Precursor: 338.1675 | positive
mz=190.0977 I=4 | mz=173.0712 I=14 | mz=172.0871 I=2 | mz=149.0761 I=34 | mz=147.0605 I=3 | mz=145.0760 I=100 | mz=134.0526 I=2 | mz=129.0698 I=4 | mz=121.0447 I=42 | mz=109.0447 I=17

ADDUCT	[M+H]+
FORMULA	C20H20FN3O
FRAGMENTS	173.0712 C10H9N2O+; 149.0761 C10H10F+; 145.0760 C9H9N2+; 121.0447 C8H6F+; 109.0447 C7H6F+
DIAGNOSTIC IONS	109.0447 = fluorobenzyl
SMILES	c1(F)ccc(C2(CNC(=O)Cc3cnc4c(C)cccn34)CC2)cc1
INSTRUMENT	Orbitrap ID-X
COLLISION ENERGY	45% (normalized)
